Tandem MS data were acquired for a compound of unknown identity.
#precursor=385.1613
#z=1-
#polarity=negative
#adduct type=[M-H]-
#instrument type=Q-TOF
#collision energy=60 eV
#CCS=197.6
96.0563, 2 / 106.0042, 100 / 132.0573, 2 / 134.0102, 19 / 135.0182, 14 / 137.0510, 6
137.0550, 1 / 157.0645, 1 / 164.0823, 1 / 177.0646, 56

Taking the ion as [M-H]-, the neutral mass is 385.1613 + 1.0073 = 386.1686 Da.
Mass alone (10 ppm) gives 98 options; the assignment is C16H21F3N6O2, error +2.0 ppm, RDBE 8.
Fragments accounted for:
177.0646 C7H8F3N2-, loss of C9H12N4O2
137.0510 C7H6FN2-, loss of C9H14F2N4O2
135.0182 C4H2F3N2-, loss of C12H18N4O2
Result: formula C16H21F3N6O2, SMILES C1CC(NC(=O)c2cnn(C(C)C)c2C(F)(F)F)Cn2nc(COC)nc21
